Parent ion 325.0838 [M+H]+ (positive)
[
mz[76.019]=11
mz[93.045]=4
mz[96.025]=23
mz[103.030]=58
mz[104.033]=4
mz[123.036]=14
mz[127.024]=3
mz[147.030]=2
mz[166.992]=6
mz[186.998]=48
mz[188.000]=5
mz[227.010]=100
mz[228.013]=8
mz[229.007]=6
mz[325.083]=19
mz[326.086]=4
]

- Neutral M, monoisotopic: 324.0755
- MolecularFormula: C12H15F3N2O3S
- Which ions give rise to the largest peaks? 227.010 C6H6F3N2O2S+, 76.019 C5H2N+
- List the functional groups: sulfonamide; pyridine; trifluoromethyl
- Translate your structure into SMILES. CC1(NS(=O)(=O)c2cccnc2C(F)(F)F)CCOCC1
- Which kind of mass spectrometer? Bruker timsTOF Pro 2
- Which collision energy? stepped 20/40/60 eV
- CCS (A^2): 164.9
